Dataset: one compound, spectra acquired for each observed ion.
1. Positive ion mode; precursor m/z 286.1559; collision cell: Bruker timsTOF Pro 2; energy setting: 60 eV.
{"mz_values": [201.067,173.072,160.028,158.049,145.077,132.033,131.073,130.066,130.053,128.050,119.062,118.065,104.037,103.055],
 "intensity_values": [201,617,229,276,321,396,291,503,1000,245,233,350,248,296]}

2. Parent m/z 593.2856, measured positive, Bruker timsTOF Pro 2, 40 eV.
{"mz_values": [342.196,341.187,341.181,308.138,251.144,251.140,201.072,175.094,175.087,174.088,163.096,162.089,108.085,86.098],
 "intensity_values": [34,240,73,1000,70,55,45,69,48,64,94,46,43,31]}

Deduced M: 285.1486 from 286.1559 as [M+H]+; 285.1482 from 593.2856 as [2M+Na]+.
FORMULA	C16H19N3O2
FRAGMENTS	from the [2M+Na]+ precursor, 308.138 C16H19N3NaO2+, 175.087 C10H11N2O+, 86.098 C5H12N+
NAME	3-cyclopropyl-N-(3-methylbut-3-en-1-yl)-2-oxo-2,3-dihydro-1H-1,3-benzodiazole-5-carboxamide
SMILES	C=C(C)CCNC(=O)c1ccc2[nH]c(=O)n(C3CC3)c2c1
